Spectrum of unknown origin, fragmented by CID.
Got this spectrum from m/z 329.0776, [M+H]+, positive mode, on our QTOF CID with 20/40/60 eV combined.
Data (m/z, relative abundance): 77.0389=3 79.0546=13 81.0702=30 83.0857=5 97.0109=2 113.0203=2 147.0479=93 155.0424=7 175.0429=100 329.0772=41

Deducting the [M+H]+ adduct from the precursor gives 329.0776 - 1.0073 = 328.0703 Da.
Note: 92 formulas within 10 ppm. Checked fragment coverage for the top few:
C11H15F3N2O4S -0.4 ppm, 100%
C15H18FO3PS +1.5 ppm, 100%
C14H14F2N2O3S +3.1 ppm, 100%
C10H13FN8S2 +4.5 ppm, 100%
C12H11F3N6S -4.5 ppm, 100%
Fragment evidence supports C14H14F2N2O3S and C10H13FN8S2 equally; accepted formula C14H14F2N2O3S at +3.1 ppm with RDBE 8.
Main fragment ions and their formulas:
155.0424 C7H5F2N2+, loss of C7H10O3S
147.0479 C6H11O2S+, loss of C8H4F2N2O
83.0857 C6H11+, loss of C8H4F2N2O3S
81.0702 C6H9+, loss of C8H6F2N2O3S
Assign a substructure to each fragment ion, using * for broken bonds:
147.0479 *CC1CCCS(=O)(=O)C1
Thus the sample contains 3-{[3-(3,4-difluorophenyl)-1,2,4-oxadiazol-5-yl]methyl}-1lambda6-thiane-1,1-dione (C14H14F2N2O3S), drawn as C1C(Cc2nc(-c3ccc(F)c(F)c3)no2)CCCS1(=O)=O.
